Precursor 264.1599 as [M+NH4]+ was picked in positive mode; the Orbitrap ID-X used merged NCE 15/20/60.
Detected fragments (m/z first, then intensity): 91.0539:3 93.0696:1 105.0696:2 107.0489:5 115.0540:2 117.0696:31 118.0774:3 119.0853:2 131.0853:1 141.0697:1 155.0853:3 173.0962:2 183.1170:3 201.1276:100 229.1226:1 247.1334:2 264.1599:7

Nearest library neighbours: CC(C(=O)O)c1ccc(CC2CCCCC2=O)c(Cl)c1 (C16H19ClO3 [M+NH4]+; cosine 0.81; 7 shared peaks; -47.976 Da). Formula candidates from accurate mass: C8H18N6OS (-0.8 ppm), C15H18O3 (+2.0 ppm), C12H19FO4 (-2.7 ppm), C13H20F2S (+2.8 ppm). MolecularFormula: C15H18O3. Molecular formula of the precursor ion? C15H22NO3+. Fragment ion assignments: 201.1276 C14H17O+; 118.0774 C9H10+; 117.0696 C9H9+; 107.0489 C7H7O+. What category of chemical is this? Phenylpropanoids and polyketides / Phenylpropanoic acids. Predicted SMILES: c1cc(C(C)C(=O)O)ccc1CC1CCCC1=O. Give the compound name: Loxoprofen.
